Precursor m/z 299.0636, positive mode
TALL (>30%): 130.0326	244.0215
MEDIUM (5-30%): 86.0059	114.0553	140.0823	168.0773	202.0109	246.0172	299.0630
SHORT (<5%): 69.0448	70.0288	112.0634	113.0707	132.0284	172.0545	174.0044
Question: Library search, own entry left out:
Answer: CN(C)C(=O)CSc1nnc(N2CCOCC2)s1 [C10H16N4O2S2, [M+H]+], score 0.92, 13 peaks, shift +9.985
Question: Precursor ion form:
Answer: [M+H]+
Question: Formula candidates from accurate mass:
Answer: C11H14N4O2S2 (+1.7 ppm), C10H16ClFN2O3S (+3.0 ppm), C10H10N4O7 (+4.6 ppm), C11H8F6N2O (+7.5 ppm); 63 CHNOPSFCl formulas within 10 ppm
Question: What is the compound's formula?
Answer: C11H14N4O2S2
Question: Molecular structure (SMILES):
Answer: C#CCNC(=O)CSc1nnc(N2CCOCC2)s1
Question: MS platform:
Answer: Bruker timsTOF Pro 2
Question: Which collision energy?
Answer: stepped 20/40/60 eV
Question: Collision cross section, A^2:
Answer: 168.2
